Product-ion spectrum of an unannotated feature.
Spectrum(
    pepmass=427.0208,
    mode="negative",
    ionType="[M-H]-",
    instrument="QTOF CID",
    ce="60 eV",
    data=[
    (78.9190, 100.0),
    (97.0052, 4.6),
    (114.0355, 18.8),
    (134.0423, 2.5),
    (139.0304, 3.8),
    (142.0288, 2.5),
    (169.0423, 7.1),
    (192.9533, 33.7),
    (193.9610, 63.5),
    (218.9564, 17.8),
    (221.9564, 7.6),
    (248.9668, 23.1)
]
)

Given [M-H]-, one obtains M = 427.0208 + 1.0073 = 428.0281 Da.
Allowing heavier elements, C19H14BrFN4O2 fits at -0.8 ppm (RDBE 14).
Major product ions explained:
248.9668 C10H6BrN2O-, loss of C9H7FN2O
221.9564 C9H5BrNO-, loss of C10H8FN3O
218.9564 C9H4BrN2-, loss of C10H9FN2O2
193.9610 C8H5BrN-, loss of C11H8FN3O2
78.9190 Br-, loss of C19H13FN4O2; bromide
The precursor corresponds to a C19H14BrFN4O2 species with structure o1nc(Cc2ccccc2F)nc1CNC(=O)c1cc2cc(Br)ccc2[nH]1.
